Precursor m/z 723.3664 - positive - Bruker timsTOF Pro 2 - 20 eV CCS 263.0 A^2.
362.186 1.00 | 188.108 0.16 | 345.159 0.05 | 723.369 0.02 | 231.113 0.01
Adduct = [2M+H]+
Formula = C22H23N3O2
Precursor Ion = C44H47N6O4+
Smiles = Cc1ccc2[nH]c(C(=O)NC(C)c3cccc(N4CCCC4=O)c3)cc2c1
Name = 5-methyl-N-{1-[3-(2-oxopyrrolidin-1-yl)phenyl]ethyl}-1H-indole-2-carboxamide
